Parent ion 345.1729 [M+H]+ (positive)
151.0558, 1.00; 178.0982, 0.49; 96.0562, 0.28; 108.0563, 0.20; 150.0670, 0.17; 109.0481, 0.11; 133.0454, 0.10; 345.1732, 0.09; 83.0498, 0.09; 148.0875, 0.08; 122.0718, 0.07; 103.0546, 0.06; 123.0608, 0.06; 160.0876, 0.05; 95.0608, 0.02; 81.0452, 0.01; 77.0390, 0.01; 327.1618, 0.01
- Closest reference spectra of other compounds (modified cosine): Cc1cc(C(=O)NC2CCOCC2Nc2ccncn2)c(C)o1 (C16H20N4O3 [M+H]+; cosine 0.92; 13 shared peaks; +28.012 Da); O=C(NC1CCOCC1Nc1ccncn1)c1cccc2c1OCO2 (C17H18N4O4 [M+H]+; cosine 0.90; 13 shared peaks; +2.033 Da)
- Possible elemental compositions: C19H25N2O2P (+0.8 ppm), C15H22F2N4O3 (-1.1 ppm), C18H21FN4O2 (+2.2 ppm), C14H27ClF2N2O3 (-6.4 ppm), C9H25ClN8O4 (-9.0 ppm); 54 CHNOPSFCl formulas within 10 ppm
- What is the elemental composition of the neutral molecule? C18H21FN4O2
- Assign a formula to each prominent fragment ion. 151.0558 C9H8FO+; 133.0454 C9H6F+; 122.0718 C6H8N3+; 96.0562 C4H6N3+; 83.0498 C5H7O+
- Compound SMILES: CCc1ccc(F)cc1C(=O)NC1CCOCC1Nc1ccncn1
- Proposed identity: 2-ethyl-5-fluoro-N-[(3S,4S)-3-[(pyrimidin-4-yl)amino]oxan-4-yl]benzamide
- MS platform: Bruker timsTOF Pro 2
- Collision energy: 40 eV
- Collision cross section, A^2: 186.1
